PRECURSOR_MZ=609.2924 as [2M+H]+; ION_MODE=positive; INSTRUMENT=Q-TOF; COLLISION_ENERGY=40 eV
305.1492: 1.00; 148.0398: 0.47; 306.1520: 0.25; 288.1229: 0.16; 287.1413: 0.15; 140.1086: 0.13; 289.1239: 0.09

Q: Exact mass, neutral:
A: 304.1423
Q: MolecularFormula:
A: C16H20N2O4
Q: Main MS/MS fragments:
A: 305.1492 C16H21N2O4+; 288.1229 C16H18NO4+; 148.0398 C8H6NO2+
Q: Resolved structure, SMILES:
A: NC(=O)c1cccc(C(=O)N2CCCCC2CCC(=O)O)c1
